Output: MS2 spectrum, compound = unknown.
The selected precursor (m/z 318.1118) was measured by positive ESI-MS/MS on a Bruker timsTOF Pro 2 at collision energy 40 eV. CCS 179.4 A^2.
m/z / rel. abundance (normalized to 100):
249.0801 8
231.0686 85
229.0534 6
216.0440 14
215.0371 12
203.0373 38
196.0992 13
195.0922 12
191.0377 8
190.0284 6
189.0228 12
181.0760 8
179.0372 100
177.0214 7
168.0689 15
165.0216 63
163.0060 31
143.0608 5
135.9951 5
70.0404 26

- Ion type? [M+H]+
- Propose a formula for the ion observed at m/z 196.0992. C13H12N2+
- Predicted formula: C15H16ClN5O
- What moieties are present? alcohol; aniline nitrogen; nitrile; benzene ring; piperidine; aryl chloride
- SMILES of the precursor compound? N#Cc1ccc(N2CCCC(O)(Cn3ccnn3)C2)cc1Cl
